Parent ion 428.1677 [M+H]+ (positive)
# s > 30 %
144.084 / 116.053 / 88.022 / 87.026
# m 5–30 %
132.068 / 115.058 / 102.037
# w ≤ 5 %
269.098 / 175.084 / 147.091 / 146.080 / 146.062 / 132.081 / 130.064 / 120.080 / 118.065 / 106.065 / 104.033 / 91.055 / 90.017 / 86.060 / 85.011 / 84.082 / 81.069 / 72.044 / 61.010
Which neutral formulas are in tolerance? C19H29N3O4S2 (+1.1 ppm), C14H22ClF4N9 (-4.4 ppm), C19H29F4NOS2 (-5.3 ppm), C19H22ClN9O (-7.4 ppm), C21H25ClF3N3O (-8.0 ppm); 159 CHNOPSFCl formulas within 10 ppm
Empirical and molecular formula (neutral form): C19H29N3O4S2
Assign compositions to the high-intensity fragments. 144.084 C7H14NS+, 116.053 C5H10NS+, 115.058 C6H11S+, 88.022 C3H6NS+, 87.026 C4H7S+
What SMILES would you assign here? Cc1ccc(NC(=O)CN2CCSCCC2C)cc1S(=O)(=O)N1CCOCC1
MS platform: Bruker timsTOF Pro 2
CE: 60 eV
Collision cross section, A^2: 204.1
